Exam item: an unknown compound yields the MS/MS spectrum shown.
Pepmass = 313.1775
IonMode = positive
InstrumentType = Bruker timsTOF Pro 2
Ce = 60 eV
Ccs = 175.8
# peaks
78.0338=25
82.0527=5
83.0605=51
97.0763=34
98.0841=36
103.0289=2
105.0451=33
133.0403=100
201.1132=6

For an [M+H]+ ion, the uncharged species has mass 313.1775 - 1.0073 = 312.1702 Da.
30 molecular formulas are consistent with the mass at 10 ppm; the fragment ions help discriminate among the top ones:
C16H20N6O +1.2 ppm, 100%
C13H21FN6O2 -2.5 ppm, 98%
C14H25N4O2P -4.1 ppm, 98%
C16H25FN2OS +9.8 ppm, 100%
Tie-break: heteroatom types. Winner C16H20N6O (+1.2 ppm, RDBE 10); runner-up C16H25FN2OS needs more element kinds.
Major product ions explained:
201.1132 C11H13N4+, loss of C5H8N2O
133.0403 C7H5N2O+, loss of C9H16N4
105.0451 C6H5N2+, loss of C10H16N4O
98.0841 C5H10N2+, loss of C11H11N4O
97.0763 C5H9N2+, loss of C11H12N4O
83.0605 C4H7N2+, loss of C12H14N4O
78.0338 C5H4N+, loss of C11H17N5O
Fragments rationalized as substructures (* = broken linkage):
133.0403 *C(=O)c1cc(C#N)cn1C
105.0451 *c1cc(C#N)cn1C
98.0841 *C1CN(*)CCN1C
97.0763 *C1CN(*)CCN1C
The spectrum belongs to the C16H20N6O compound CN1CCN(C(=O)c2cc(C#N)cn2C)CC1c1nccn1C.
